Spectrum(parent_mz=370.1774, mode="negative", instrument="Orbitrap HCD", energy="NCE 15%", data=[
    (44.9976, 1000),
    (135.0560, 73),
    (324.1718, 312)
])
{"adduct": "[M+HCOO]-", "formula": "C19H23N3O2", "precursor_ion": "C20H24N3O4-", "fragments": "324.1718 C19H22N3O2-, 135.0560 C7H7N2O-", "smiles": "CCC(C(=O)NCCn1cnc(C2CC2)cc1=O)c1ccccc1"}
